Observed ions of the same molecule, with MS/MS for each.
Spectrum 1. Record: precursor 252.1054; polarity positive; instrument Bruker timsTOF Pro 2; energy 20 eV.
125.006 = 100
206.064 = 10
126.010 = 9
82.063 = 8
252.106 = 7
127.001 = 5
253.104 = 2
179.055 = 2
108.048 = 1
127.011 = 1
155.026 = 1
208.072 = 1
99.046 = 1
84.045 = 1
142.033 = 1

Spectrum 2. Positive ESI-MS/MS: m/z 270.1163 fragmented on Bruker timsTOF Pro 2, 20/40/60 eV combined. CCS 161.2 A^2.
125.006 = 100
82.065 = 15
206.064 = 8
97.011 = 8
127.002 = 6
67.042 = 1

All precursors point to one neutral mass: 269.1087 from 252.1054 as [M+H-H2O]+; 269.1090 from 270.1163 as [M+H]+.
Question: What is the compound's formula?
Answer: C13H19NO3S
Question: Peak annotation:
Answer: from the [M+H-H2O]+ precursor, 206.064 C11H12NOS+; 125.006 C6H5OS+; 82.063 C5H8N+
Question: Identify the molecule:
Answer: N-[(3-ethoxy-1-hydroxycyclobutyl)methyl]-5-methylthiophene-2-carboxamide
Question: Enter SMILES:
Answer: s1c(C)ccc1C(=O)NCC1(O)CC(OCC)C1
